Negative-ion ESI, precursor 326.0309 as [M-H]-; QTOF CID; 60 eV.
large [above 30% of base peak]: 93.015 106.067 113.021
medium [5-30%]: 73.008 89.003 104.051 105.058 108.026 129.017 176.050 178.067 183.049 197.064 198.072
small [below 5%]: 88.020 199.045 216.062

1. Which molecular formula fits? C14H11F2NO4S
2. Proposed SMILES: Cc1ccc(NS(=O)(=O)c2ccc(F)cc2F)cc1C(=O)O
3. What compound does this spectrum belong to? 5-(2,4-difluorobenzenesulfonamido)-2-methylbenzoic acid
